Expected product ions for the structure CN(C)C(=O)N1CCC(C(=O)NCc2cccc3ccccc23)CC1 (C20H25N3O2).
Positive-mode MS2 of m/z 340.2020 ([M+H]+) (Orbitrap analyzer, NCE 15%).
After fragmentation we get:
112.076 999 C6H10NO+
141.070 283 C11H9+
183.113 75 C9H15N2O2+
198.124 21 C9H16N3O2+
251.155 50 C17H19N2+
295.145 183 C18H19N2O2+
340.202 632 C20H26N3O2+
